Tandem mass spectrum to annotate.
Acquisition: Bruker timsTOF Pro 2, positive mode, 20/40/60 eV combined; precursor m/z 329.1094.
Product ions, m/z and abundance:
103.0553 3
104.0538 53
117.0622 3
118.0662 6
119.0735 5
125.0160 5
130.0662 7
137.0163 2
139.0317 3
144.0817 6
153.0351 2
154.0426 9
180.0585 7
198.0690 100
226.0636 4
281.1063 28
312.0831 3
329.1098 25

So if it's [M+H]+, the molecule itself is 329.1094 - 1.0073 = 328.1021 Da.
Of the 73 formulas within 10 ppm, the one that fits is C15H21ClN2O2S (+2.7 ppm, RDBE 6).
Peak-by-peak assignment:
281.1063 C14H18ClN2O2+, loss of methanethiol (CH4S)
198.0690 C10H13ClNO+, loss of C5H9NOS
180.0585 C10H11ClN+, loss of C5H11NO2S
154.0426 C8H9ClN+, loss of C7H13NO2S
144.0817 C10H10N+, loss of C5H12ClNO2S
130.0662 C9H8N+, loss of C6H14ClNO2S
125.0160 C7H6Cl+, loss of C8H16N2O2S; chlorobenzyl
118.0662 C8H8N+, loss of C7H14ClNO2S
104.0538 C4H10NS+, loss of C11H12ClNO2
Substructures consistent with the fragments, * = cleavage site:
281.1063 *CCC(N)C(=O)N1CCOC(c2ccccc2Cl)C1
198.0690 *N1CCOC(c2ccccc2Cl)C1
125.0160 *C(*)c1ccccc1Cl
104.0538 *C(N)CCSC
The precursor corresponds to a C15H21ClN2O2S species with structure CSCCC(N)C(=O)N1CCOC(c2ccccc2Cl)C1.
